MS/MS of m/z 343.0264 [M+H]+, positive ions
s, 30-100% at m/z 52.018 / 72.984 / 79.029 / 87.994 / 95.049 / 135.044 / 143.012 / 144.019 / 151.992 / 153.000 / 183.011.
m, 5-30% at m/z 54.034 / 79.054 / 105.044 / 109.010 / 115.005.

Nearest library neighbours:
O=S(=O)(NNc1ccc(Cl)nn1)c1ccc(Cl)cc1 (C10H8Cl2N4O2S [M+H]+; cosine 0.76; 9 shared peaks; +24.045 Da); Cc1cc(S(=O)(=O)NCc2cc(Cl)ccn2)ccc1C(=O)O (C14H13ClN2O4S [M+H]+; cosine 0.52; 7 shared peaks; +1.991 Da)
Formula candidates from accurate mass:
C12H11ClN4O4S (+0.5 ppm), C11H9F3O9 (-2.2 ppm), C7H11ClF4N4O3S (+4.3 ppm); 67 CHNOPSFCl formulas within 5 ppm
Which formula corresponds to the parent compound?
C12H11ClN4O4S
Loss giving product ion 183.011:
C4H5ClN4O
Translate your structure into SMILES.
COC(=O)c1ccccc1S(=O)(=O)NNc1ccc(Cl)nn1
Instrument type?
Orbitrap ID-X
Energy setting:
NCE 60
